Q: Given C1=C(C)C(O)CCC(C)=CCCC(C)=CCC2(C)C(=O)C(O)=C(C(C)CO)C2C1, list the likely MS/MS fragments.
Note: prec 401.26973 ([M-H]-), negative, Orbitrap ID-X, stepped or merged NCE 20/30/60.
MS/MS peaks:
strong (>30%): 371.25662 137.06045 353.24599
medium (5-30%): 401.26761 136.05258 122.03704
weak (<5%): 135.04503
